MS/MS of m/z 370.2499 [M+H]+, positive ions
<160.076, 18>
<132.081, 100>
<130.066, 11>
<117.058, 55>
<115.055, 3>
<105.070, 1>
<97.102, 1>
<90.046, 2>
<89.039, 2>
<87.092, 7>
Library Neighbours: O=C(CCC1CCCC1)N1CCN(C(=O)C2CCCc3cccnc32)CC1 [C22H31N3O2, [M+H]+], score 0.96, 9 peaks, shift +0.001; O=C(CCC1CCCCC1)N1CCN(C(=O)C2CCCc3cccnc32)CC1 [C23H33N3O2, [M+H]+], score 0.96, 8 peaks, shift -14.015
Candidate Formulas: C12H32FN9OS (-2.3 ppm), C22H31N3O2 (+2.7 ppm), C20H30F3N3 (+9.3 ppm); 32 CHNOPSFCl formulas within 10 ppm
Formula: C22H31N3O2
Smiles: O=C(CC1CCCCC1)N1CCN(C(=O)C2CCCc3cccnc32)CC1
Name: 2-cyclohexyl-1-[4-(5,6,7,8-tetrahydroquinoline-8-carbonyl)piperazin-1-yl]ethan-1-one
Instrument: Bruker timsTOF Pro 2
Collision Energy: 60 eV
Ccs: 188.1
